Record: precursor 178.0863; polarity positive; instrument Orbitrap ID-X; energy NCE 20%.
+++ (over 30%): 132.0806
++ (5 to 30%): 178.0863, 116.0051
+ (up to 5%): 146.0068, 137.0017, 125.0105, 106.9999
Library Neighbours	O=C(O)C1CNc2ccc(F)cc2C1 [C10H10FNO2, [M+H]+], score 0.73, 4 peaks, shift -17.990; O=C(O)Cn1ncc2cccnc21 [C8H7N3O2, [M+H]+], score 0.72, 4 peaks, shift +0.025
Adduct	[M+H]+
Candidate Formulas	C10H11NO2 (+0.3 ppm)
Formula	C10H11NO2
Smiles	O=C(O)C1CCNc2ccccc21
